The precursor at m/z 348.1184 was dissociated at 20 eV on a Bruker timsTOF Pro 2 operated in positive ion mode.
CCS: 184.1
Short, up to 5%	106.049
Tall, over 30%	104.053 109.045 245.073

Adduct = [M+H]+
Formula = C17H18FN3O2S
Smiles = N1(C(=O)Nc2cccn(Cc3ccc(F)cc3)c2=O)CCSCC1
